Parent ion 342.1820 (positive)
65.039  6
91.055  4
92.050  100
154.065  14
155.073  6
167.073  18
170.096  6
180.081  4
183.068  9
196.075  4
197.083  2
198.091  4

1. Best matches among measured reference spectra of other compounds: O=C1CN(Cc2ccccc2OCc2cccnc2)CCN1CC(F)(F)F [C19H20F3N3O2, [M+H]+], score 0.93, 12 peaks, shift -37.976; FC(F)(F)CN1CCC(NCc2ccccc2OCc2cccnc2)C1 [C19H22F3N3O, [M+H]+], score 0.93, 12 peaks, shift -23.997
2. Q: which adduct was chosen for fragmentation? [M+H]+
3. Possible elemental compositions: C19H23N3O3 (+2.3 ppm), C14H23F4N3O2 (+6.1 ppm), C12H20FN9O2 (+6.8 ppm); 41 CHNOPSFCl formulas within 10 ppm
4. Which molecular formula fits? C19H23N3O3
5. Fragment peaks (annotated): 183.068 C12H9NO+; 167.073 C12H9N+; 155.073 C11H9N+; 154.065 C11H8N+; 92.050 C6H6N+
6. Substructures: amide; methoxy; tertiary amine; benzene ring; pyridine; pyrrolidine
7. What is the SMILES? COC1CC(C(N)=O)N(Cc2ccccc2OCc2cccnc2)C1
8. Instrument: Bruker timsTOF Pro 2
9. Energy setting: 60 eV
10. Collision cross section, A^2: 174.7
